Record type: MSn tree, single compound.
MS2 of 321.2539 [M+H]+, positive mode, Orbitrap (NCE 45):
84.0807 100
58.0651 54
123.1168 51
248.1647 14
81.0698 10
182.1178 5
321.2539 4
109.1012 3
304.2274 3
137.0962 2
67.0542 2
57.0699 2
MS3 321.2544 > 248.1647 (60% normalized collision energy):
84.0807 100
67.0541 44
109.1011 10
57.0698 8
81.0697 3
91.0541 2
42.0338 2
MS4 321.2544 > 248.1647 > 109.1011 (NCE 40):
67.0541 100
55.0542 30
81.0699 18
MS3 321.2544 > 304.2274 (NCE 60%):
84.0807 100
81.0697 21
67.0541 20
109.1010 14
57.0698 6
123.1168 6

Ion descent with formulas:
C19H33N2O2+ -(C4H11N)-> C15H22NO2+ -(C7H9NO2)-> C8H13+
C19H33N2O2+ -(H3N)-> C19H30NO2+
Which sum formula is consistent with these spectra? C19H32N2O2
Canonical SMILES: CC1(C)CC(NC(=O)C2CC3CCCC(C2)C3=O)CC(C)(C)N1
